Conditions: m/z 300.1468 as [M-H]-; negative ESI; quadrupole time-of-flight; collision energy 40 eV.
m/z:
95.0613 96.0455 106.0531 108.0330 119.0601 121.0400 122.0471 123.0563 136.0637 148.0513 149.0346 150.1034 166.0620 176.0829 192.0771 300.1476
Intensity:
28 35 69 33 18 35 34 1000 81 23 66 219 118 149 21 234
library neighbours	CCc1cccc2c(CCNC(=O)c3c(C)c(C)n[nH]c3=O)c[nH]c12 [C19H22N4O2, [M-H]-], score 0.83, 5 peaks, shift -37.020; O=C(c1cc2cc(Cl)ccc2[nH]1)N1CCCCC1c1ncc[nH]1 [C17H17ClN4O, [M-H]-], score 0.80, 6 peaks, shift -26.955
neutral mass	301.1539
candidate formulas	C15H19N5O2 (+0.7 ppm), C14H23NO6 (+5.1 ppm), C12H25F2NO3S (+5.8 ppm); 23 CHNOPSFCl formulas within 10 ppm
formula	C15H19N5O2
precursor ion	C15H18N5O2-
fragments	176.0829 C9H10N3O-, 166.0620 C7H8N3O2-, 150.1034 C8H12N3-, 149.0346 C7H5N2O2-, 123.0563 C6H7N2O-, 121.0400 C6H5N2O-, 106.0531 C6H6N2-, 96.0455 C5H6NO-
smiles	Cc1nc(C(=O)N2CCCCC2c2cn[nH]c2)c(=O)[nH]c1C
